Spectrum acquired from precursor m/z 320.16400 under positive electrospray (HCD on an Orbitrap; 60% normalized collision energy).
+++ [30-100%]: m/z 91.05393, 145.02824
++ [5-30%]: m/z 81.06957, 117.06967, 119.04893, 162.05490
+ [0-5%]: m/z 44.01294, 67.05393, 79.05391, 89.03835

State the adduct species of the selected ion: [M+H]+. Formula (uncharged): C21H21NO2. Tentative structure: C(=O)(NCC1(c2ccccc2)CCCC1)c1cc2ccccc2o1.
